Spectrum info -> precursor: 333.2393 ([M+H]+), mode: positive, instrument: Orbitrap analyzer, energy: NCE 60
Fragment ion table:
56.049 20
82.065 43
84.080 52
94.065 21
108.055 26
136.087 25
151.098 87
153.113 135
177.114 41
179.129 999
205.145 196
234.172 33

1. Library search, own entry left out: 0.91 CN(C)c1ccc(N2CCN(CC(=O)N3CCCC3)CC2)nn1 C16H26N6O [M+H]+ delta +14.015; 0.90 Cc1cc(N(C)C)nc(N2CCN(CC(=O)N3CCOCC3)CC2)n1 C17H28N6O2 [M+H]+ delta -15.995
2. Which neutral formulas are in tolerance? C17H28N6O (-1.3 ppm), C19H37ClS (+4.7 ppm), C14H29FN6O2 (-4.8 ppm); 8 CHNOPSFCl formulas within 5 ppm
3. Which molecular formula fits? C17H28N6O
4. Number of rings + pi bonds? 7
5. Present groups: amide; tertiary amine; piperazine; pyrrolidine; pyrimidine
6. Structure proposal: CCNc1cc(C)nc(N2CCN(CC(=O)N3CCCC3)CC2)n1
